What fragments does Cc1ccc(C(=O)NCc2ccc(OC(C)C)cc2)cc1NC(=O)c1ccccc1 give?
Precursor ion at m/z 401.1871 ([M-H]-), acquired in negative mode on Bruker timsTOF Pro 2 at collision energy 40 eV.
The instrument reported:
picco 209.085 int. 100.0 <C14H11NO->
picco 120.046 int. 28.4 <C7H6NO->
picco 401.189 int. 25.0 <C25H25N2O3->
picco 224.096 int. 9.9 <C14H12N2O->
picco 323.141 int. 9.6 <C19H19N2O3->
picco 253.100 int. 8.7 <C15H13N2O2->
picco 191.074 int. 7.7 <C14H9N->
picco 383.176 int. 6.9 <C25H23N2O2->
picco 132.044 int. 2.7 <C8H6NO->
Collision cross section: 213.3
